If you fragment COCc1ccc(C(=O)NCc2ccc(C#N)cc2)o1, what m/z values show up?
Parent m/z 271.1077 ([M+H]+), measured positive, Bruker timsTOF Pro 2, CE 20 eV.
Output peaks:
DOMINANT [over 30%] at m/z 116.050 [C8H6N+] 239.082 [C14H11N2O2+] 271.108 [C15H15N2O3+].
INTERMEDIATE [5 to 30%] at m/z 81.034 [C5H5O+] 196.077 [C13H10NO+] 210.055 [C13H8NO2+] 211.086 [C13H11N2O+].
MINOR [up to 5%] at m/z 111.045 [C6H7O2+].
